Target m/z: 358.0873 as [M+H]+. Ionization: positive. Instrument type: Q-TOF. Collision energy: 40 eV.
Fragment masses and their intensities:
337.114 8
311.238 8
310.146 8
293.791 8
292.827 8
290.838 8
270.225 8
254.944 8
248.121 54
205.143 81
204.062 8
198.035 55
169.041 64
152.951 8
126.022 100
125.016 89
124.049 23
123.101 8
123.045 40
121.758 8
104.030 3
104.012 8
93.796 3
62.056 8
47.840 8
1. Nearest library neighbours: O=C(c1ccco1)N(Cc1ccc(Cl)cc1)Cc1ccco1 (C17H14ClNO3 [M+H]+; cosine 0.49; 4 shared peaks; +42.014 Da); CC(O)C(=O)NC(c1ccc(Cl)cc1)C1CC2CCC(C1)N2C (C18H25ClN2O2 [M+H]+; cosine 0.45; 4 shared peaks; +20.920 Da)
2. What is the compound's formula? C16H20ClNO4S
3. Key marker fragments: 125.016 = chlorobenzyl
4. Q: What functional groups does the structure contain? carboxylic acid, sulfonamide, benzene ring, pyrrolidine, aryl chloride
5. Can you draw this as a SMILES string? O=C(O)C1CC2CCCCC2N1S(=O)(=O)Cc1ccccc1Cl
